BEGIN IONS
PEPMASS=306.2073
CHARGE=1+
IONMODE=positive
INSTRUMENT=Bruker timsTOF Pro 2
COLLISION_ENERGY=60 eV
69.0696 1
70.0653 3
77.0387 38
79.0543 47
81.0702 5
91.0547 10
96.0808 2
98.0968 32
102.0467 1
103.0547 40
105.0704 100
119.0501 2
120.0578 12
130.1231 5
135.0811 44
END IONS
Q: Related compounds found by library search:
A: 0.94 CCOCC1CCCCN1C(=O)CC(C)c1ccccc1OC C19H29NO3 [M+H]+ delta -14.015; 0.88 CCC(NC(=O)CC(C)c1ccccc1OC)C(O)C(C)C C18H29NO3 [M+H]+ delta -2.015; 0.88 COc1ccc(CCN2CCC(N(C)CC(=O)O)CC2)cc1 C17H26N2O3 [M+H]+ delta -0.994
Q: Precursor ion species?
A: [M+H]+
Q: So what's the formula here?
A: C18H27NO3
Q: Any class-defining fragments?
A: 91.0547 = benzyl/tropylium; 77.0387 = phenyl
Q: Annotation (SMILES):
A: COCC1CCCCN1C(=O)CC(C)c1ccccc1OC
